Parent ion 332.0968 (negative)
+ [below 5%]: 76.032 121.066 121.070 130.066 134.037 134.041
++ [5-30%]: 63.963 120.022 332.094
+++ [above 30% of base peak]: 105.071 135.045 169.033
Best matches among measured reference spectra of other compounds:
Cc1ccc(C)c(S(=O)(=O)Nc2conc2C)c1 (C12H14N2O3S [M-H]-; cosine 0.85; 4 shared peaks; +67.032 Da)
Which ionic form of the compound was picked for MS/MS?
[M-H]-
Candidate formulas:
C17H19NO4S (+1.8 ppm), C9H23N3O6S2 (+3.7 ppm), C11H20N5O3PS (+4.9 ppm), C9H15F4N5O4 (-5.8 ppm), C7H21Cl2N9S (+6.9 ppm); 69 CHNOPSFCl formulas within 10 ppm
Which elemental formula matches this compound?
C17H19NO4S
Give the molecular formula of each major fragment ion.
169.033 C8H9O2S-, 135.045 C8H7O2-, 120.022 C7H4O2-, 105.071 C8H9-, 63.963 O2S-
2D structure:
c1(C)cc(C)ccc1S(=O)(=O)NCc1ccc(C(=O)OC)cc1
MS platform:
Bruker timsTOF Pro 2
CE:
40 eV
CCS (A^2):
182.6
